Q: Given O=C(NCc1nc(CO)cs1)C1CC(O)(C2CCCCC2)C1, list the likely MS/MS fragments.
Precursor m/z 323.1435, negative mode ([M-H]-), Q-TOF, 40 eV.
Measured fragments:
[
83.992 : 22
95.992 : 84
99.986 : 2
111.986 : 5
113.017 : 38
114.002 : 100
125.097 : 12
143.053 : 4
151.112 : 4
161.072 : 3
178.123 : 7
179.107 : 4
]
